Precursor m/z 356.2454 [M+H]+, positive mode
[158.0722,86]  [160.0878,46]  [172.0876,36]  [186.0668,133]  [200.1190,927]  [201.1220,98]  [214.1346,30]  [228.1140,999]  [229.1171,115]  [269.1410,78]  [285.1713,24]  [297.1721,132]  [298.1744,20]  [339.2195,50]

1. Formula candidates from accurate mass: C18H34N3O2P (-2.1 ppm), C20H29N5O (+2.6 ppm), C20H37NS2 (+3.9 ppm), C12H33N7O3S (+4.4 ppm), C16H35ClFN3O2 (-5.8 ppm); 17 CHNOPSFCl formulas within 10 ppm
2. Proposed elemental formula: C20H29N5O
3. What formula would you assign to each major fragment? 228.1140 C13H14N3O+, 200.1190 C12H14N3+, 186.0668 C10H8N3O+
4. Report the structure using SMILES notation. CC(N)C1CCCN(C(=O)c2cc(C3CC3)nc3c2cnn3C(C)C)C1
5. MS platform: Bruker timsTOF Pro 2
6. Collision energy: 40 eV
7. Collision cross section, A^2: 198.7
